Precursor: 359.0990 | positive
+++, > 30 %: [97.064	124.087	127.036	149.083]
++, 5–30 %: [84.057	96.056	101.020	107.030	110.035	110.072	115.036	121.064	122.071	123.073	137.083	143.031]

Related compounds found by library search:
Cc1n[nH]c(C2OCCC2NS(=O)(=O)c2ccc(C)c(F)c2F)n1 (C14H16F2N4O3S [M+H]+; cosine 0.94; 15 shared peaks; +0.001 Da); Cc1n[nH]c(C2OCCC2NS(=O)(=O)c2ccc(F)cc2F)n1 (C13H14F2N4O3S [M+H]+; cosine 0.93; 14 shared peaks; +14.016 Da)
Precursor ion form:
[M+H]+
Possible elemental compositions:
C14H16F2N4O3S (+1.7 ppm), C18H19N2O2PS (+3.5 ppm), C10H20Cl2F4N4O (-9.2 ppm); 124 CHNOPSFCl formulas within 10 ppm
Determine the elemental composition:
C14H16F2N4O3S
Anyone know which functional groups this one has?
sulfonamide, benzene ring, aryl fluoride
Q: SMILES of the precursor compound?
Cc1n[nH]c(C2OCCC2NS(=O)(=O)c2cc(F)c(C)cc2F)n1
What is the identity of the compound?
2,5-difluoro-4-methyl-N-[(2R,3S)-2-(3-methyl-1H-1,2,4-triazol-5-yl)oxolan-3-yl]benzene-1-sulfonamide
Instrument:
Bruker timsTOF Pro 2
Which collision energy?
60 eV
Collision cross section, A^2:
175.1
